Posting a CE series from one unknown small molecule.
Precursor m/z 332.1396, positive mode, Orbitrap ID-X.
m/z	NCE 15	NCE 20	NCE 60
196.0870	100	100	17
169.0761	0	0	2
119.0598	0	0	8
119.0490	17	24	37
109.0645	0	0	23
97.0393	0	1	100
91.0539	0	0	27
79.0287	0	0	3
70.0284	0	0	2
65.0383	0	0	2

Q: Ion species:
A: [M+H]+
Q: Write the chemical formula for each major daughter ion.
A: 196.0870 C12H10N3+; 119.0490 C8H7O+; 91.0539 C7H7+
Q: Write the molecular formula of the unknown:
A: C20H17N3O2
Q: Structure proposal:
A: Cc1cccc(C(=O)N(C(=O)c2cccc(C)c2)c2ncccn2)c1
